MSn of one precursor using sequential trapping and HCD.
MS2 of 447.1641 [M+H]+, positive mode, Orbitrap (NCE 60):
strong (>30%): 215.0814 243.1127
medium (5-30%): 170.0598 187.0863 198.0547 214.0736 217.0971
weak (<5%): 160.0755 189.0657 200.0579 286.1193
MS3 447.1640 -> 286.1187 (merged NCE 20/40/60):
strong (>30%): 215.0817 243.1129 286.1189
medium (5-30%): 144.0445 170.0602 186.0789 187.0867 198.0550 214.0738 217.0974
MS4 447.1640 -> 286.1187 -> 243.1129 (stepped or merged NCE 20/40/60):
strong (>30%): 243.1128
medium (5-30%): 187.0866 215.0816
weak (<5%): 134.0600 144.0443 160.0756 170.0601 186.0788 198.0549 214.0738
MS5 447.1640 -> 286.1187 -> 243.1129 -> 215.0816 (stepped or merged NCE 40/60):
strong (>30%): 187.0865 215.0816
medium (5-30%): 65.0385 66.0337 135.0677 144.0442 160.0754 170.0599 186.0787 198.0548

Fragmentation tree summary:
C22H22F3N4O3+ -(C7H6F3N)-> C15H16N3O3+ -(CHNO)-> C14H15N2O2+ -(C2H4)-> C12H11N2O2+
What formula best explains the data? C22H21F3N4O3
Report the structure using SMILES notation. CCOc1ccc(-c2ccc(=O)n(CCNC(=O)Nc3ccc(C(F)(F)F)cc3)n2)cc1
